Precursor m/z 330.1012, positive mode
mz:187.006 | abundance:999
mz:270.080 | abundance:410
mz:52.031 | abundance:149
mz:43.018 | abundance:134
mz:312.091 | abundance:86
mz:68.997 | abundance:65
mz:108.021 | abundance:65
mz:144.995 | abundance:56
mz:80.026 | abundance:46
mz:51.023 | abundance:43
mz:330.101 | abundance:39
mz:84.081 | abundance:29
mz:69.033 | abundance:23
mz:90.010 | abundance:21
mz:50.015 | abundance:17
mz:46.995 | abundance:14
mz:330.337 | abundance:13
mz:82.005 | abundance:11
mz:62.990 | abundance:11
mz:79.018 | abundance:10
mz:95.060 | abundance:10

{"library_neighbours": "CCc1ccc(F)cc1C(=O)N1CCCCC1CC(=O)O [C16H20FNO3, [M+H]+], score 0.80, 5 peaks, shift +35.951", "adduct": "[M+H]+", "formula": "C14H19NO6S", "fragments": "312.091 C14H18NO5S+, 270.080 C12H16NO4S+, 187.006 C7H7O4S+, 144.995 C5H5O3S+, 108.021 C6H4O2+, 68.997 C3HO2+, 52.031 C4H4+, 43.018 C2H3O+", "diagnostic_ions": "84.081 = tetrahydropyridinium (piperidine type)", "smiles": "Cc1oc(C(=O)N2CCCCC2CC(=O)O)cc1S(C)(=O)=O", "instrument": "Orbitrap ID-X, MSn scans merged into one pseudo-MS2", "collision_energy": "merged NCE 20/30/40/60"}
